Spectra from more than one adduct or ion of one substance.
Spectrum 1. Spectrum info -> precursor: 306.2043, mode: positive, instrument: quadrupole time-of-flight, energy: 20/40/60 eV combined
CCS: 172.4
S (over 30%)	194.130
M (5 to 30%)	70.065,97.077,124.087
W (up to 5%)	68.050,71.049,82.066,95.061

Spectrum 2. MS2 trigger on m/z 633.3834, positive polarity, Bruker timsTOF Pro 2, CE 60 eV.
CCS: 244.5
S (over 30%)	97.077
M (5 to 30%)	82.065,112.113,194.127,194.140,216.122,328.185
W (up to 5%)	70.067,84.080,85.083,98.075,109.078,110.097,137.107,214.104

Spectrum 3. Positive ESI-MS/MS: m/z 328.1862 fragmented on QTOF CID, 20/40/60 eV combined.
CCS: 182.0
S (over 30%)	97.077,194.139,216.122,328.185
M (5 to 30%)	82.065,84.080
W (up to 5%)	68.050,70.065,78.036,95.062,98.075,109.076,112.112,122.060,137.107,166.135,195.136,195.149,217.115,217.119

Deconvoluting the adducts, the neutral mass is 305.1970 from 306.2043 as [M+H]+; 305.1971 from 633.3834 as [2M+Na]+; 305.1970 from 328.1862 as [M+Na]+.
Formula	C14H23N7O
Fragments	from the [M+H]+ precursor, 194.130 C10H16N3O+, 124.087 C6H10N3+, 97.077 C5H9N2+, 82.066 C5H8N+, 70.065 C4H8N+
Smiles	CCCn1nnnc1CN1CCCC1c1noc(C(C)C)n1
